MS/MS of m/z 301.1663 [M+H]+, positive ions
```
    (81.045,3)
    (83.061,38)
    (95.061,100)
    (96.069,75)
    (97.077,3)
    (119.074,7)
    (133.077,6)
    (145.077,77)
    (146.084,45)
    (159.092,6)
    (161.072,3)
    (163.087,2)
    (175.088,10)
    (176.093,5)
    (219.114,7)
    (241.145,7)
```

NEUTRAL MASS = 300.1586
FORMULA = C16H20N4O2
SMILES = COCN1C(=O)CCc2cc(NCc3cncn3C)ccc21
INSTRUMENT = Bruker timsTOF Pro 2
COLLISION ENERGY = 40 eV
CCS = 180.8
